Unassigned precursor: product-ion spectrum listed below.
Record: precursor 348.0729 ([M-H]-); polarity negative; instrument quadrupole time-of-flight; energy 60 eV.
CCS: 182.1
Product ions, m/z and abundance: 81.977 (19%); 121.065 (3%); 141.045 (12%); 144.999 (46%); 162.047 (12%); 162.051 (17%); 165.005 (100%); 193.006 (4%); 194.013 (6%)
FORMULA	C18H12FN5S
SMILES	N#Cc1c(CSc2nnc(-c3ccccc3F)[nH]2)cn2ccccc12
